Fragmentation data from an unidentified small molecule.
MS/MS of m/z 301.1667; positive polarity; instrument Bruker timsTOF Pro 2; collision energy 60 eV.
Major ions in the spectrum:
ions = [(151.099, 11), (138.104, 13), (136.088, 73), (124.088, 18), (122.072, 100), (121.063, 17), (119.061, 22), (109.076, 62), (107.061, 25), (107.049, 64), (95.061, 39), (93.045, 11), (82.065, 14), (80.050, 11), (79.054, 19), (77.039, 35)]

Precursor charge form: [M+H]+
Predicted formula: C16H20N4O2
What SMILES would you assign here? CN(Cc1cnc(N(C)C)nc1)C(=O)Cc1ccccc1O
